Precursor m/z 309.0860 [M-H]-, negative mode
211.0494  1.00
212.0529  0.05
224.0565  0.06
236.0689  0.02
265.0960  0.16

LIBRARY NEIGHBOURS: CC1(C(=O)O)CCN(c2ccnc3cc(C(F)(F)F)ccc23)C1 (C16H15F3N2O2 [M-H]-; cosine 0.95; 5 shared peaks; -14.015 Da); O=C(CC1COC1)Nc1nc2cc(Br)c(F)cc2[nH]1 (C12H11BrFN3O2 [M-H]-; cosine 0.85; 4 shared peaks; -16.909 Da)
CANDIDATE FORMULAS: C15H13F3N2O2 (+1.2 ppm), C10H16F6N2S (-1.8 ppm), C7H18ClF3N6S (-6.9 ppm), C10H16F2N4O3S (+7.0 ppm); 60 CHNOPSFCl formulas within 10 ppm
FORMULA: C15H13F3N2O2
FRAGMENTS: 265.0960 C14H12F3N2-, 224.0565 C11H7F3N2-, 211.0494 C10H6F3N2-
RDBE: 9
SMILES: O=C(O)C1CCN(c2ccnc3cc(C(F)(F)F)ccc23)C1
NAME: 1-[7-(trifluoromethyl)quinolin-4-yl]pyrrolidine-3-carboxylic acid
INSTRUMENT: Bruker timsTOF Pro 2
COLLISION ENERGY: 40 eV
CCS: 172.0
